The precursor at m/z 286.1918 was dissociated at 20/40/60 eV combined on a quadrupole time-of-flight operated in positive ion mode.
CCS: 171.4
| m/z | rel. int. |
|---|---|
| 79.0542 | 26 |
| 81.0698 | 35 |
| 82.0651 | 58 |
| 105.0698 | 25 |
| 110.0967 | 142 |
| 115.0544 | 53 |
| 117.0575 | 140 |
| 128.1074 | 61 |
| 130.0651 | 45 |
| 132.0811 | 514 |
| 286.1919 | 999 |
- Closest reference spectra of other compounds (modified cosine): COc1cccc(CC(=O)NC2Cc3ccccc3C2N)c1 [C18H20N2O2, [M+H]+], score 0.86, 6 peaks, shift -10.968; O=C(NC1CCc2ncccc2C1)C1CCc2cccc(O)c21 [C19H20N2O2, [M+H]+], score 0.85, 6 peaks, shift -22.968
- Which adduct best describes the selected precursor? [M+H]+
- Neutral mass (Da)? 285.1841
- Elemental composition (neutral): C17H23N3O
- Top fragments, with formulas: 132.0811 C9H10N+; 117.0575 C8H7N+; 110.0967 C7H12N+
- Suggested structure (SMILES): C12CCN(CC1)CC2NC(=O)C1CCNc2ccccc21
